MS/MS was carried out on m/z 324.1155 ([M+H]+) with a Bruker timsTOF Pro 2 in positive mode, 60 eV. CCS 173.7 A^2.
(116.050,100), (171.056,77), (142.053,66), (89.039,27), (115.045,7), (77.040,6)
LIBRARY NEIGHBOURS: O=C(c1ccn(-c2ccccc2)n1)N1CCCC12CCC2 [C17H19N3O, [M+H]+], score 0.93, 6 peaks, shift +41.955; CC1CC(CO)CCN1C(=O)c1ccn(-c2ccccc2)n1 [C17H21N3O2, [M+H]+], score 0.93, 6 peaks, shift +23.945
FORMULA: C18H14FN3O2
RDBE: 13
GROUPS: amide, benzene ring, pyrazole, aryl fluoride
SMILES: O=C(c1ccn(-c2ccccc2)n1)N1CCOc2ccc(F)cc21
